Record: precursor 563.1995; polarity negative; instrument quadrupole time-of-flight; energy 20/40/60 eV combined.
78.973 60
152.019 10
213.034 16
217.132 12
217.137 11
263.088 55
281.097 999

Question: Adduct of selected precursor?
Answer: [2M-H]-
Question: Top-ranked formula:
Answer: C13H18N2O3S
Question: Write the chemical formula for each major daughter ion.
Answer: 281.097 C13H17N2O3S-, 78.973 HNO2S-
Question: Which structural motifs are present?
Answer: amide, sulfonamide, benzene ring
Question: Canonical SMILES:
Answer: C=CCC(C)NC(=O)c1cccc(CS(N)(=O)=O)c1
